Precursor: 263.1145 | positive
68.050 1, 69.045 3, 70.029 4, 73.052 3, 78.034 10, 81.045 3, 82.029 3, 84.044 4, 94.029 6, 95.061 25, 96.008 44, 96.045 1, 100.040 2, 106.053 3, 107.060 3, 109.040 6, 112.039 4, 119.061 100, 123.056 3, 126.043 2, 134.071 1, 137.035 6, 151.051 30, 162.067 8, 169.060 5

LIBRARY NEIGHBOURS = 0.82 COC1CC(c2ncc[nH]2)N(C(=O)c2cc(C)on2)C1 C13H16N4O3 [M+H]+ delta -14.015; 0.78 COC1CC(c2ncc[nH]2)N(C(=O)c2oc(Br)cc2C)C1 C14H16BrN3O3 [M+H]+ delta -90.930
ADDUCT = [M+H]+
CANDIDATE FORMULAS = C12H14N4O3 (+2.4 ppm), C10H19N2O4P (-3.9 ppm), C7H14F4N4O2 (+7.4 ppm); 16 CHNOPSFCl formulas within 10 ppm
FORMULA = C12H14N4O3
PRECURSOR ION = C12H15N4O3+
FRAGMENTS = 151.051 C7H7N2O2+, 119.061 C7H7N2+, 96.008 C4H2NO2+, 95.061 C5H7N2+, 78.034 C5H4N+
RDBE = 8
SMILES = COC1CC(c2ncc[nH]2)N(C(=O)c2ccon2)C1
INSTRUMENT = Bruker timsTOF Pro 2
COLLISION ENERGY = 40 eV
CCS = 155.1
